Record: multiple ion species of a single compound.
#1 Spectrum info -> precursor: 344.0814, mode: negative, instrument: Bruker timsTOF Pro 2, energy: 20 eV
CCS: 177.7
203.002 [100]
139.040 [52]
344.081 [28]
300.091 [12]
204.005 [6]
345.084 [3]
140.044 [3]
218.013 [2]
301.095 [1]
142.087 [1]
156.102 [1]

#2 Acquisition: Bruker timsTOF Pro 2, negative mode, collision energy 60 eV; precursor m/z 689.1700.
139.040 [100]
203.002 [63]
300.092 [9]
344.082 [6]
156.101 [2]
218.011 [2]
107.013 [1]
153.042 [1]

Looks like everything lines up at 345.0887 from 344.0814 as [M-H]-; 345.0886 from 689.1700 as [2M-H]- neutral.
formula: C14H19NO7S
fragments: from the [M-H]- precursor, 300.091 C13H18NO5S-; 203.002 C7H7O5S-; 139.040 C7H7O3-
smiles: C1CCC(C)(C(=O)O)N(S(=O)(=O)c2cc(C(=O)OC)c(C)o2)C1
